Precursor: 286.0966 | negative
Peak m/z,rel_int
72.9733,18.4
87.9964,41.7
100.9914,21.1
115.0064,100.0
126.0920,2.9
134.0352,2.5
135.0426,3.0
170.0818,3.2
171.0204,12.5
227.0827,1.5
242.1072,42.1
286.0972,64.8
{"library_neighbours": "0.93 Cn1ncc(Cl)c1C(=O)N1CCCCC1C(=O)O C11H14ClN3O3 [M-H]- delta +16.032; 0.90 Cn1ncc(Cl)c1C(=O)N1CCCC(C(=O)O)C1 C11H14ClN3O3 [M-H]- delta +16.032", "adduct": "[M-H]-", "formula": "C12H18ClN3O3", "smiles": "n1(C)ncc(Cl)c1C(=O)N(C)C(CC(C)C)C(=O)O", "instrument": "Bruker timsTOF Pro 2", "collision_energy": "20/40/60 eV combined", "ccs": "162.4"}
